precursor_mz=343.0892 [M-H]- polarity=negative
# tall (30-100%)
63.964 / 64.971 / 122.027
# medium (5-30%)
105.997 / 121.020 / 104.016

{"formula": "C15H21ClN2O3S", "precursor_ion": "C15H20ClN2O3S-", "smiles": "Cc1ccc(C(=O)N2CCC(S(=O)(=O)NC(C)C)C2)c(Cl)c1", "instrument": "Bruker timsTOF Pro 2", "collision_energy": "60 eV", "ccs": "180.3"}
